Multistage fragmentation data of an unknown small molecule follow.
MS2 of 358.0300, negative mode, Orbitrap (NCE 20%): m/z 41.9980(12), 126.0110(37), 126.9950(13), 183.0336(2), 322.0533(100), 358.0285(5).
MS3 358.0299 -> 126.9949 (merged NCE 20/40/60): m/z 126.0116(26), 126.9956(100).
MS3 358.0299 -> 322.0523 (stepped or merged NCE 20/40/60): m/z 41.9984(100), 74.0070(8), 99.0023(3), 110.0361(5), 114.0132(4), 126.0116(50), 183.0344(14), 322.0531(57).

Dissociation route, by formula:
C13H14Cl2N5OS- -(ClH)-> C13H13ClN5OS-
{"adduct": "[M+Cl]-", "formula": "C13H14ClN5OS", "smiles": "C1C(NC(=O)Nc2cccc(Cl)c2)CN1c1nnc(C)s1"}
